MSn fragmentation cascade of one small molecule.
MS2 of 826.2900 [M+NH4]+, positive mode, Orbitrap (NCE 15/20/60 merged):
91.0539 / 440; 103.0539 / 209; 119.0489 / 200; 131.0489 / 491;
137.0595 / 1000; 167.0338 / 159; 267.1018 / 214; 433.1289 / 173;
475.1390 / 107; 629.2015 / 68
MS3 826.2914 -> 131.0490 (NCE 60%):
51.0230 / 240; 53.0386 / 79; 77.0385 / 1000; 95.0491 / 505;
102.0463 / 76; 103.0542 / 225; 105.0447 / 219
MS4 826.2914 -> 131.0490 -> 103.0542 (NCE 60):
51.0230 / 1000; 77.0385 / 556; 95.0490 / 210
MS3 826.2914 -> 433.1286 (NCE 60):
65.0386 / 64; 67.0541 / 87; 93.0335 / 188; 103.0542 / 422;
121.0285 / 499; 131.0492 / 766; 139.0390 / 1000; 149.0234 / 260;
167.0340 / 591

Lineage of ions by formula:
C41H48NO17+ -(C32H41NO16)-> C9H7O+ -(CO)-> C8H7+
C41H48NO17+ -(C16H27NO10)-> C25H21O7+
Determine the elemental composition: C41H44O17
What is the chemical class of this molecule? Terpene glycosides
In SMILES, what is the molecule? O=C(C=Cc1ccccc1)OCC=C1C(OC2OC(CO)C(O)C(O)C2O)OC=C(C(=O)OCCc2ccc(O)c(O)c2)C1CC(=O)OCCc1ccc(O)c(O)c1
